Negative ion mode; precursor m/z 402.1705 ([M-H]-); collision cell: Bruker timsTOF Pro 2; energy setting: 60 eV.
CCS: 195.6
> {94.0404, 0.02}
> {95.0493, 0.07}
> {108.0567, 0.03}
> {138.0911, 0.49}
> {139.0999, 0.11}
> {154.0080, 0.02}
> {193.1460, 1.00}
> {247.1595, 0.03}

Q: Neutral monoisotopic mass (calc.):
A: 403.1775
Q: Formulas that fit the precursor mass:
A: C20H26ClN5O2 (+0.7 ppm), C15H31F2N3O3S2 (+0.7 ppm), C19H34NO2PS2 (+2.3 ppm), C13H22F5N7O2 (+5.6 ppm), C20H25N3O6 (+8.5 ppm); 96 CHNOPSFCl formulas within 10 ppm
Q: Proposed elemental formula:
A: C20H26ClN5O2
Q: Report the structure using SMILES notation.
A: O=C(CCNC(=O)c1ccc(Cl)cc1)NCCCc1nnc2n1CCCCC2
Q: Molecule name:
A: 3-[(4-chlorophenyl)formamido]-N-(3-{5H,6H,7H,8H,9H-[1,2,4]triazolo[4,3-a]azepin-3-yl}propyl)propanamide
